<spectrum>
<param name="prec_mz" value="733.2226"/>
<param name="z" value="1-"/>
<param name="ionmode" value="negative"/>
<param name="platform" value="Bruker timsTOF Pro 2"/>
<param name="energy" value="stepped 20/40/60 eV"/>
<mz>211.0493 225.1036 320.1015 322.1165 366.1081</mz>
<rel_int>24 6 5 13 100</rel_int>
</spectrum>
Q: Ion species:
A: [2M-H]-
Q: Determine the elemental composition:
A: C17H16F3N3O3
Q: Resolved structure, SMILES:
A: O=C(O)C1CCCCN1C(=O)c1ccc(-n2ccc(C(F)(F)F)n2)cc1
